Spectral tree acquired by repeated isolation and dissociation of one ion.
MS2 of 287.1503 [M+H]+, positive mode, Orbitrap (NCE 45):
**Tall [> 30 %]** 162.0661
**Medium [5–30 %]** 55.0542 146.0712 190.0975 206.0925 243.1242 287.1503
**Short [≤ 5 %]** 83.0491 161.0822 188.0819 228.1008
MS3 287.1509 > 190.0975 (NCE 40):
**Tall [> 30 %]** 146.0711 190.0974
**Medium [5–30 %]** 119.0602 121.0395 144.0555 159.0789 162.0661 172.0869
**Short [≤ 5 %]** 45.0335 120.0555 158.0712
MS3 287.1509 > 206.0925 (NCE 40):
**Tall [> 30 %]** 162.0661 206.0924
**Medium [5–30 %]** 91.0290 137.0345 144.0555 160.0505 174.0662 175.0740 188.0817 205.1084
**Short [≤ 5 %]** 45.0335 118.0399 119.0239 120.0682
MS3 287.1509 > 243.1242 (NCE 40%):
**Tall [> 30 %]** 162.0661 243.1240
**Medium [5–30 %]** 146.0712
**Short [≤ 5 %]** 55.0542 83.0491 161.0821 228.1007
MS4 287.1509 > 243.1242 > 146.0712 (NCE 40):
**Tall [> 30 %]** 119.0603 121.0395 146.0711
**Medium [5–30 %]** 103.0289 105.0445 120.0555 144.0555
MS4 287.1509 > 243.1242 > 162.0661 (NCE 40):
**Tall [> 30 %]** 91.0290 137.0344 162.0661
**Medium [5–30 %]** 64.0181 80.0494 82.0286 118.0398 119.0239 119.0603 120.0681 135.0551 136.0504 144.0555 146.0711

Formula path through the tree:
C15H19N4O2+ -(C2H4O)-> C13H15N4O+ -(C5H7NO)-> C8H8N3+
1. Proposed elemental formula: C15H18N4O2
2. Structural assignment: CC1(c2nc(-c3ccnc(N4CCOCC4)c3)no2)CC1
